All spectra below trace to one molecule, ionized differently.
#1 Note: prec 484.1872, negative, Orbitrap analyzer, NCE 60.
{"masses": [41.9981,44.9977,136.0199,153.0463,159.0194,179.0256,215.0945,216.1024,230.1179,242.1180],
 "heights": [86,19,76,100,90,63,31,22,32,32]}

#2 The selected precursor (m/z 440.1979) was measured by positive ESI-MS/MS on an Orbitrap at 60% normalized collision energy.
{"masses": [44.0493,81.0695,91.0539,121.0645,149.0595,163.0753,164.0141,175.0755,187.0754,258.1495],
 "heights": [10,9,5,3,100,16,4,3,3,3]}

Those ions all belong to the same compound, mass 439.1890 from 484.1872 as [M+HCOO]-, 439.1906 from 440.1979 as [M+H]+.
FORMULA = C24H26FN3O4
FRAGMENTS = from the [M+H]+ precursor, 163.0753 C10H11O2+, 149.0595 C9H9O2+, 91.0539 C7H7+, 81.0695 C6H9+, 44.0493 C2H6N+
SMILES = CC1c2cc3c(cc2C2(CCCC2)CN1C(=O)Nc1ccc(F)c(C(N)=O)c1)OCCO3
